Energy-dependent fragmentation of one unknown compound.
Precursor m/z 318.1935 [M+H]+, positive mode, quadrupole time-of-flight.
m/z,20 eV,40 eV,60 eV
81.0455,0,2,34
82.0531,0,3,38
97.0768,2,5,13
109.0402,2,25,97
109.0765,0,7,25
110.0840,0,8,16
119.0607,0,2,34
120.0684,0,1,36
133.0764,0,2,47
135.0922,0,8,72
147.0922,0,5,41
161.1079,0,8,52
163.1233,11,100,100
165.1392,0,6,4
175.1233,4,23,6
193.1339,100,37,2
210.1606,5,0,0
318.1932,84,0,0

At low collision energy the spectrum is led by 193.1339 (C11H17N2O+); at high energy, 163.1233 (C10H15N2+) takes over.
Question: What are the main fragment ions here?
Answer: 193.1339 C11H17N2O+, 175.1233 C11H15N2+, 163.1233 C10H15N2+, 161.1079 C10H13N2+, 147.0922 C9H11N2+, 135.0922 C8H11N2+, 133.0764 C8H9N2+, 120.0684 C7H8N2+
Question: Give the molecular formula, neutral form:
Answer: C16H23N5O2
Question: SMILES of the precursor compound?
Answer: CCn1ccnc1C(NC(=O)c1cn[nH]c1C)C1CCOCC1
